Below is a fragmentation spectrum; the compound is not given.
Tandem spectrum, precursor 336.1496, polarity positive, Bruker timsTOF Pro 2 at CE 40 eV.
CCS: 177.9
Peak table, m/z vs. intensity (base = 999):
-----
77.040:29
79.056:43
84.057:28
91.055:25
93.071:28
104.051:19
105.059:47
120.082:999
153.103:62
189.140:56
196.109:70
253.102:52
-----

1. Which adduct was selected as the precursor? [M+H]+
2. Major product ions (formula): 253.102 C12H17N2O2S+, 120.082 C8H10N+, 105.059 C7H7N+
3. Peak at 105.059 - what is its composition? C7H7N+
4. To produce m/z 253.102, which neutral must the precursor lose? C3H5N3
5. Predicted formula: C15H21N5O2S
6. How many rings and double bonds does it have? 8
7. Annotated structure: c1cc(N(C)C)cc(S(=O)(=O)N2CCCC2c2nncn2C)c1
8. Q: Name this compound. N,N-dimethyl-3-{[2-(4-methyl-4H-1,2,4-triazol-3-yl)pyrrolidin-1-yl]sulfonyl}aniline
